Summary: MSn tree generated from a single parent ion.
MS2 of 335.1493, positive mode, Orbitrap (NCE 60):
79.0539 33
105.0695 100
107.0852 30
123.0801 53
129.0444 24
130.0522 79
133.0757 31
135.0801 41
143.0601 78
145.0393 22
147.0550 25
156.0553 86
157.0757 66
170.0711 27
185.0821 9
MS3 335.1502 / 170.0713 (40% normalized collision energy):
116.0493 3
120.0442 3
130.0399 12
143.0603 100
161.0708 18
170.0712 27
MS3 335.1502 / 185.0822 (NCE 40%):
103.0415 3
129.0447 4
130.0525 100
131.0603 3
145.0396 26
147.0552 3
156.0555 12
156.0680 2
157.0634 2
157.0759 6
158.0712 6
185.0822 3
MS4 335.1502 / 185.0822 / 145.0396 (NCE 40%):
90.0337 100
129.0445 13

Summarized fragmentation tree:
C19H19N4O2+, minus C9H10O2 gives C10H9N4+
- Give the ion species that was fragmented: [M+H]+
- Elemental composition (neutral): C19H18N4O2
- Assigned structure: Cc1cc(C)cc(OCC(=O)NN=Cc2cnc3ccccc3n2)c1
